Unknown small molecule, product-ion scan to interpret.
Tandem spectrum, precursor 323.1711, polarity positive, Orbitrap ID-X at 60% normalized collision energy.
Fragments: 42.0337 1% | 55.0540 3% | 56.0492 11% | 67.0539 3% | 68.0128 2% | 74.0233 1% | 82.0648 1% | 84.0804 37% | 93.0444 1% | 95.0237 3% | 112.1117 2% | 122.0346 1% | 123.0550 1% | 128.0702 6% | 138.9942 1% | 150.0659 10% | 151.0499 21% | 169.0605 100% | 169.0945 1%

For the [M+H]+ case the neutral comes to 323.1711 - 1.0073 = 322.1638 Da.
A 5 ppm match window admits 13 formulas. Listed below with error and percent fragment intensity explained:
C13H24F2N4OS -0.2 ppm, 80%
C15H22N4O4 -0.9 ppm, 99%
C10H23ClN8O2 +1.8 ppm, 82%
C9H23N8O3P +2.3 ppm, 84%
C12H23FN4O5 -4.4 ppm, 33%
The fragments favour C15H22N4O4 (-0.9 ppm; RDBE 7).
Diagnostic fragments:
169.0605 C7H9N2O3+, loss of C8H14N2O
151.0499 C7H7N2O2+, loss of C8H16N2O2
150.0659 C7H8N3O+, loss of C8H15NO3
84.0804 C5H10N+, loss of C10H13N3O4; tetrahydropyridinium (piperidine type)
56.0492 C3H6N+, loss of C12H17N3O4
Product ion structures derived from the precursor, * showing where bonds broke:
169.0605 *OC(=O)N1CCC(NC(*)=O)CC1
151.0499 *C(=O)c1cc2n(n1)CCCO2
84.0804 *C1CCN(*)CC1
With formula C15H22N4O4, the structure that explains the spectrum is CCOC(=O)N1CCC(NC(=O)c2cc3n(n2)CCCO3)CC1.
